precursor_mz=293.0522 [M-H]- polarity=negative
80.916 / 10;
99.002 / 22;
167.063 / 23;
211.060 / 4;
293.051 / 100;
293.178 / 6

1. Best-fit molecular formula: C14H15ClN2OS
2. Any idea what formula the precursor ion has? C14H14ClN2OS-
3. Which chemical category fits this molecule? Phenylacetamides
4. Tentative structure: CC(C)C(C(=O)Nc1nccs1)c1ccc(Cl)cc1
5. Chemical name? 4-CMTB
6. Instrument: Orbitrap ID-X
7. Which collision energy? 20% (normalized)
